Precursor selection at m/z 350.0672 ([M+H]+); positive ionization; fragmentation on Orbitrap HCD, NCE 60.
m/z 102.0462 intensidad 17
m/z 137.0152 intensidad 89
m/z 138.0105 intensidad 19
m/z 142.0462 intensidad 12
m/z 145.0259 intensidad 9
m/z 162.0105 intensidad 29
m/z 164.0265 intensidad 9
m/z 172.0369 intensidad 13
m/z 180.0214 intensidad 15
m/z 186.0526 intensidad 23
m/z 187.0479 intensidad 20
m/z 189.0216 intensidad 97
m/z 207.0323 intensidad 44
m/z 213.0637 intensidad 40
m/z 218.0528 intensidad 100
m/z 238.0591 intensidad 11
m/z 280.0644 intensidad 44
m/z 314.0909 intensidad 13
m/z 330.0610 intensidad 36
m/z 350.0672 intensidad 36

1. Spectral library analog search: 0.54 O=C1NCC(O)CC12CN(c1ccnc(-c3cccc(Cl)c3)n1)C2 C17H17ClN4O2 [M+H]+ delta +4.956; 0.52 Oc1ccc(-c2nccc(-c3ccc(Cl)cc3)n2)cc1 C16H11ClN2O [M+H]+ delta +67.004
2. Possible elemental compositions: C17H11ClF3N3 (+1.6 ppm), C14H12ClF4N3O (-1.7 ppm), C18H12N3O3P (-4.9 ppm); 54 CHNOPSFCl formulas within 5 ppm
3. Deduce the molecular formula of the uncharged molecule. C17H11ClF3N3
4. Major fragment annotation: 280.0644 C16H11ClN3+; 218.0528 C11H6F2N3+; 189.0216 C10H6ClN2+
5. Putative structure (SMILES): FC(F)(F)c1ccc(Nc2nccc(-c3cccc(Cl)c3)n2)cc1
